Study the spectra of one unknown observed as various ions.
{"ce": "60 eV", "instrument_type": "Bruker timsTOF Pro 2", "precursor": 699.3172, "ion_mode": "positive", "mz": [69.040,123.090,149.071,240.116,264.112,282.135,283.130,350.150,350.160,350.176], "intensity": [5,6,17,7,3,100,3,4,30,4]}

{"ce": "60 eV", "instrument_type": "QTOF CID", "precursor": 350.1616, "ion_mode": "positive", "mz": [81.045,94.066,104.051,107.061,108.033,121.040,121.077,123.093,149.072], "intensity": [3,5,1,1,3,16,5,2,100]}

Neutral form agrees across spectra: 349.1550 from 699.3172 as [2M+H]+; 349.1543 from 350.1616 as [M+H]+.
Question: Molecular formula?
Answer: C19H19N5O2
Question: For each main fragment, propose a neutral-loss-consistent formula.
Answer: from the [M+H]+ precursor, 149.072 C8H9N2O+; 121.077 C7H9N2+; 121.040 C6H5N2O+; 94.066 C6H8N+; 81.045 C4H5N2+
Question: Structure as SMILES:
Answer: O=C(Nc1cccc(-c2noc(C3CC3)n2)c1)c1cnn2c1CCCC2
